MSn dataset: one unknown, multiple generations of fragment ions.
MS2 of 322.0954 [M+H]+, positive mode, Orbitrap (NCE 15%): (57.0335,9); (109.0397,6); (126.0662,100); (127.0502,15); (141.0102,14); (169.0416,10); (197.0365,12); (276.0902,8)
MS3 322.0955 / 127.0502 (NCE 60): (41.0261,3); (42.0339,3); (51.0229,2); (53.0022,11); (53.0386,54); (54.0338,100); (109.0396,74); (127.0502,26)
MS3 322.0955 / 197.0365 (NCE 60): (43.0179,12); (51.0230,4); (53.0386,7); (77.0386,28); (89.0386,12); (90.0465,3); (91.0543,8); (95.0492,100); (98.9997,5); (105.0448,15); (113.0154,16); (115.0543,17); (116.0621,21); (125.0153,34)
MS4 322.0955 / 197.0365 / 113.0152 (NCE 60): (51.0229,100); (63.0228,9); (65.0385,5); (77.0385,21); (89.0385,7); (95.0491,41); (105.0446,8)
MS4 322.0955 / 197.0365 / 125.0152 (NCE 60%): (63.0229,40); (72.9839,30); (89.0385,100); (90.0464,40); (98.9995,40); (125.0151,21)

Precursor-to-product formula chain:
C15H17ClN3O3+, minus C5H7N3O gives C10H10ClO2+, minus C4H4O2 gives C6H6Cl+
C15H17ClN3O3+, minus C5H7N3O gives C10H10ClO2+, minus C3H4O2 gives C7H6Cl+
Composition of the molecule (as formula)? C15H16ClN3O3. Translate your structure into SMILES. CCC(NC(=O)c1cc(C)[nH]n1)(C(=O)O)c1ccc(Cl)cc1.
